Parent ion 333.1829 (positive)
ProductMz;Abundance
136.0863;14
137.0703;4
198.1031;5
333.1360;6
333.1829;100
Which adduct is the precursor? [M+H]+
Formulas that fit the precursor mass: C21H23F3 (+1.3 ppm), C16H21FN6O (-1.4 ppm), C19H20N6 (+2.0 ppm), C11H24N8O2S (+4.0 ppm); 17 CHNOPSFCl formulas within 5 ppm
From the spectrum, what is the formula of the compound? C16H21FN6O
Candidate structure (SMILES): Cc1ccnc(N2CCN(c3nc(C(C)C)c(F)c(=O)[nH]3)CC2)n1
Compound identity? 5-fluoro-2-[4-(4-methylpyrimidin-2-yl)piperazin-1-yl]-6-(propan-2-yl)-3,4-dihydropyrimidin-4-one
Instrument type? Orbitrap ID-X
Energy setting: NCE 20
